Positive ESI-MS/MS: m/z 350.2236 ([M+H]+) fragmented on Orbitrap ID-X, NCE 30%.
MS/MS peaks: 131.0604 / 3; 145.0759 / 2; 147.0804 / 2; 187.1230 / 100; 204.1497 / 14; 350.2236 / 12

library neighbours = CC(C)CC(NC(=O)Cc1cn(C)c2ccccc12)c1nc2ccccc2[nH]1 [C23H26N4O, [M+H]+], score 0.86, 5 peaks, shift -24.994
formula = C22H27N3O
precursor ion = C22H28N3O+
groups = amide; benzene ring; imidazole
smiles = CC(C)CC(NC(=O)CCCc1ccccc1)c1nc2ccccc2[nH]1
